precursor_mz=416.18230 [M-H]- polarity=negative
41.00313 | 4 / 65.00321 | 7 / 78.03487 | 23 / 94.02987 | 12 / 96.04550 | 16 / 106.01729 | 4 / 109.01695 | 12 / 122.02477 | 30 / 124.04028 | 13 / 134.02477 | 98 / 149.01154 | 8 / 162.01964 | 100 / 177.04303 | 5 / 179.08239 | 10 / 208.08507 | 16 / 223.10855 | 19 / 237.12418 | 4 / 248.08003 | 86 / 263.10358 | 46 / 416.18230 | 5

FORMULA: C21H27N3O6
FRAGMENTS: 263.10358 C13H15N2O4-; 248.08003 C12H12N2O4-; 162.01964 C8H4NO3-; 134.02477 C7H4NO2-; 122.02477 C6H4NO2-
RDBE: 10
SMILES: COc1ccc(NC(=O)Cn2cc(OC)c(=O)cc2CN2CCOCC2)cc1OC
INSTRUMENT: Orbitrap ID-X, MSn scans merged into one pseudo-MS2
COLLISION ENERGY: NCE 20/30/40/45/60 merged
